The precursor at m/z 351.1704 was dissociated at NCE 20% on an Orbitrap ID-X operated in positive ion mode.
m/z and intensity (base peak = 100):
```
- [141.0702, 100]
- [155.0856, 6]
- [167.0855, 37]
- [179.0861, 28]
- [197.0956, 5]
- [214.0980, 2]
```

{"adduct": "[M+H]+", "candidate_formulas": "C21H22N2O3 (+0.2 ppm), C16H25F3N2OS (-2.4 ppm), C17H26F3O2P (+2.5 ppm); 29 CHNOPSFCl formulas within 5 ppm", "formula": "C21H22N2O3", "fragments": "197.0956 C14H13O+, 179.0861 C14H11+, 167.0855 C13H11+, 155.0856 C12H11+, 141.0702 C11H9+", "smiles": "CC(C)c1cc(C(=O)N2CC(OCc3cccc4ccccc34)C2)no1"}
